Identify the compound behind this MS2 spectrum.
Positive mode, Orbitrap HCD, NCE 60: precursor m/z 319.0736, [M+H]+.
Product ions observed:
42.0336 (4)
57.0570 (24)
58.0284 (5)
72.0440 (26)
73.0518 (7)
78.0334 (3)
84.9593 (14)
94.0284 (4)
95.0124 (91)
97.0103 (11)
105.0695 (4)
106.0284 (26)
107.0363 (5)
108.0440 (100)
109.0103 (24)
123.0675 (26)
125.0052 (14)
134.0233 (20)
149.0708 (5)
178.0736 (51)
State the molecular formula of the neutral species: C15H14N2O4S. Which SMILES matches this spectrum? CN(C)c1oc(-c2ccco2)nc1S(=O)(=O)c1ccccc1.
